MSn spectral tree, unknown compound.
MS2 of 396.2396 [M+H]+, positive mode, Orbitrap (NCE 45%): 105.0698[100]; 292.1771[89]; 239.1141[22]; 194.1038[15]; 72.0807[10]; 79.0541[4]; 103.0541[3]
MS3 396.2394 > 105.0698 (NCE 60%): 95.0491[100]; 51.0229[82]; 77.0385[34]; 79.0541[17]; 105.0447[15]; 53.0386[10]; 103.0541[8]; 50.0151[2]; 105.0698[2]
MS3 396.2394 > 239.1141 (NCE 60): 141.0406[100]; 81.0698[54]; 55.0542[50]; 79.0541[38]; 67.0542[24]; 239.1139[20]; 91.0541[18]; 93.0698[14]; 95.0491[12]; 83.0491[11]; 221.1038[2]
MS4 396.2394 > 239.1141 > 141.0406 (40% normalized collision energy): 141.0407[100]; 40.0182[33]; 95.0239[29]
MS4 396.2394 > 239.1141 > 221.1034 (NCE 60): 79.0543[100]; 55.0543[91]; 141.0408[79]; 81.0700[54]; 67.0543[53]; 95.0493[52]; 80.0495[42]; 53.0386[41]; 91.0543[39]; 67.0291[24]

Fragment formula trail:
C22H30N5O2+ -(C14H21N5O2)-> C8H9+
From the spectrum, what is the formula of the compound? C22H29N5O2
Molecular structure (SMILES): O=C(c1nnc(N2CCC3(CCOC3)C2)n1CCc1ccccc1)N1CCCC1
